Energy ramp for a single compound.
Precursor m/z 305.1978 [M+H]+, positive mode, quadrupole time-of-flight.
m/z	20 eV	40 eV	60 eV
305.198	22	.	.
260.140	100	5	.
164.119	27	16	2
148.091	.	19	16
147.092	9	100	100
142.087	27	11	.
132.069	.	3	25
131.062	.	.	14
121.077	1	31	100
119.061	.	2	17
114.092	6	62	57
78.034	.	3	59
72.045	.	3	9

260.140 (C14H18N3O2+) rules the low-energy spectrum, and 121.077 (C7H9N2+) rules the high-energy one.
Q: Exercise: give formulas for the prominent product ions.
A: 260.140 C14H18N3O2+, 164.119 C9H14N3+, 147.092 C9H11N2+, 142.087 C7H12NO2+, 132.069 C8H8N2+, 131.062 C8H7N2+, 121.077 C7H9N2+, 119.061 C7H7N2+
Q: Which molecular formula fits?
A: C16H24N4O2
Q: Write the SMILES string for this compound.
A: CCNC(=O)CCCC(=O)N1CCN(c2ccccn2)CC1
